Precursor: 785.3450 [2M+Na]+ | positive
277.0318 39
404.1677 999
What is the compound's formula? C18H22F3N5O. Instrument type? Bruker timsTOF Pro 2. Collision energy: 40 eV. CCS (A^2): 266.3.
